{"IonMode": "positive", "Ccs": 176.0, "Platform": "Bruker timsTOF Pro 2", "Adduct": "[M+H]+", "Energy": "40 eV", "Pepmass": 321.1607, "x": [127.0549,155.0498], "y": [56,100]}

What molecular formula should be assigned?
C20H20N2O2
Exercise: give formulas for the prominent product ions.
155.0498 C11H7O+, 127.0549 C10H7+
Resolved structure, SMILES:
C#CCNC(=O)C1CCN(C(=O)c2cccc3ccccc23)CC1
